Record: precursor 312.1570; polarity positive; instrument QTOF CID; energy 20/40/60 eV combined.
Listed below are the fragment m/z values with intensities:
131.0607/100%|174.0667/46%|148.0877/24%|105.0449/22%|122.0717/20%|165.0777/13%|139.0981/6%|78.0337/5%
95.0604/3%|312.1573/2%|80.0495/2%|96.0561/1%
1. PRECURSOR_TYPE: [M+H]+
2. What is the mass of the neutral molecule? 311.1495
3. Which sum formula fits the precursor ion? C15H18N7O+
4. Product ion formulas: 174.0667 C9H8N3O+; 148.0877 C8H10N3+; 131.0607 C8H7N2+; 122.0717 C6H8N3+; 105.0449 C6H5N2+
5. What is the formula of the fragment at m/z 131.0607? C8H7N2+
6. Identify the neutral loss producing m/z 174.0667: C6H10N4
7. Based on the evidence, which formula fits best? C15H17N7O
8. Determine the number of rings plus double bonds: 11
9. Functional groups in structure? aniline nitrogen, urea, pyridine, imidazole, pyrimidine
10. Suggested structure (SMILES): O=C(NCCNc1ncccn1)NCc1cn2ccccc2n1
